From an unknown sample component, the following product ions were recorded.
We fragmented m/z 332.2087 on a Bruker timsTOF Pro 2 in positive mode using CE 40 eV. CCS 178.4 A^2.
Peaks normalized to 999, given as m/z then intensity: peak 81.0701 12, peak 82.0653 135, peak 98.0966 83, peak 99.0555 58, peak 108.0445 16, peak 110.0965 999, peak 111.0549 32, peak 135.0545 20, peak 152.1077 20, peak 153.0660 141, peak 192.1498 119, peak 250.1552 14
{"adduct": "[M+H]+", "neutral_mass": "331.2008", "precursor_ion": "C17H26N5O2+", "fragments": "192.1498 C11H18N3+; 153.0660 C7H9N2O2+; 111.0549 C5H7N2O+; 110.0965 C7H12N+; 99.0555 C4H7N2O+; 98.0966 C6H12N+; 82.0653 C5H8N+", "formula": "C17H25N5O2", "rdbe": "8", "groups": "amide; tertiary amine; piperidine; pyrazole", "smiles": "Cc1cnn(CC2CCCCN2CCC(=O)Nc2cc(C)on2)c1"}
